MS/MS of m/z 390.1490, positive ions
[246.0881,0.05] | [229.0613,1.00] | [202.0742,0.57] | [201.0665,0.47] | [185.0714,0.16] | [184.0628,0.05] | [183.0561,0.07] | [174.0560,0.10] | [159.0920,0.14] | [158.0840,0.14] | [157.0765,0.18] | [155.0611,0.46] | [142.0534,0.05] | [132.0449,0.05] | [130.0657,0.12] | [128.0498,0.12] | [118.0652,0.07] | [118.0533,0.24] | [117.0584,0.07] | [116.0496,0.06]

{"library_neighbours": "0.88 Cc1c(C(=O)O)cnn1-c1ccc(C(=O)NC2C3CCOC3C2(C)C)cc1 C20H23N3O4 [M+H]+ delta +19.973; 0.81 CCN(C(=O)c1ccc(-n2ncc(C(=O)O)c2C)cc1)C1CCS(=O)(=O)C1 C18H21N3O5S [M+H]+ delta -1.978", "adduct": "[M+H]+", "neutral_mass": "389.1409", "candidate_formulas": "C19H23N3O4S (+2.0 ppm), C16H25ClFN5OS (-9.0 ppm), C14H28ClNO9 (-9.1 ppm); 111 CHNOPSFCl formulas within 10 ppm", "formula": "C19H23N3O4S", "rdbe": "10", "name": "5-methyl-1-[4-({[4-(methylsulfanyl)oxan-4-yl]methyl}carbamoyl)phenyl]-1H-pyrazole-4-carboxylic acid", "smiles": "CSC1(CNC(=O)c2ccc(-n3ncc(C(=O)O)c3C)cc2)CCOCC1", "instrument": "Bruker timsTOF Pro 2", "collision_energy": "60 eV", "ccs": "207.8"}
